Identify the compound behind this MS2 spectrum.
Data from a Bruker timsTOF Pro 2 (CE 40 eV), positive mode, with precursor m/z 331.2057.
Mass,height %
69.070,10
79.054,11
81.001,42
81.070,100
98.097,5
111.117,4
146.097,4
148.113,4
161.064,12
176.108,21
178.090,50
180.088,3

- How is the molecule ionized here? [M+H]+
- Monoisotopic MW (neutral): 330.1977
- Assign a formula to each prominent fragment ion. 178.090 C7H16NO2S+, 176.108 C11H14NO+, 161.064 C7H13O2S+, 81.070 C6H9+, 81.001 CH5O2S+
- Propose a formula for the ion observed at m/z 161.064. C7H13O2S+
- Lost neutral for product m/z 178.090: C9H15NO
- Best-fit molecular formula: C16H30N2O3S
- Which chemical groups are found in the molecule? urea
- Which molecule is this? 3-(2-ethylcyclohexyl)-1-[(1s,4s)-4-methanesulfonylcyclohexyl]urea
- Predicted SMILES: CCC1CCCCC1NC(=O)NC1CCC(S(C)(=O)=O)CC1
